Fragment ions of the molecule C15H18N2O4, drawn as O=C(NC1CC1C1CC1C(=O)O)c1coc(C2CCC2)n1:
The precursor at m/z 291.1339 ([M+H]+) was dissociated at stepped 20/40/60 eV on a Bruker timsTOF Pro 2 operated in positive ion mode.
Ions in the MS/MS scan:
77.039 = 116 <C6H5+> | 107.050 = 160 <C7H7O+> | 146.071 = 122 | 148.086 = 142 | 150.055 = 1000 <C8H8NO2+>
227.104 = 156 | 231.112 = 196 <C13H15N2O2+> | 273.124 = 350 <C15H17N2O3+>
